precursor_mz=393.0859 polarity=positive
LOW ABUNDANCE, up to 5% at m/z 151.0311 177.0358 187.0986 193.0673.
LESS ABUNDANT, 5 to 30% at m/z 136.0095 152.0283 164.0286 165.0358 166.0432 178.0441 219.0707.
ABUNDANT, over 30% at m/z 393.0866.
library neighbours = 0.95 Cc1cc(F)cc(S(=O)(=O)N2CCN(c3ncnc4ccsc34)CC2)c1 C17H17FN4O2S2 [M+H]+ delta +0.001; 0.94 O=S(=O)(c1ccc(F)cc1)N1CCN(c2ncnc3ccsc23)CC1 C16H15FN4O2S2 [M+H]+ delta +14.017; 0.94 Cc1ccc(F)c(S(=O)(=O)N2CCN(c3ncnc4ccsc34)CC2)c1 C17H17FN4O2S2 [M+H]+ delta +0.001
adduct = [M+H]+
formula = C17H17FN4O2S2
fragments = 166.0432 C7H8N3S+; 152.0283 C6H6N3S+; 136.0095 C6H4N2S+
groups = sulfonamide; benzene ring; piperazine; thiophene; pyrimidine; aryl fluoride
smiles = c1csc2c(N3CCN(S(=O)(=O)c4ccc(C)cc4F)CC3)ncnc12
name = 1-(2-fluoro-4-methylbenzenesulfonyl)-4-{thieno[3,2-d]pyrimidin-4-yl}piperazine
instrument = Bruker timsTOF Pro 2
collision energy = 20/40/60 eV combined
ccs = 186.2
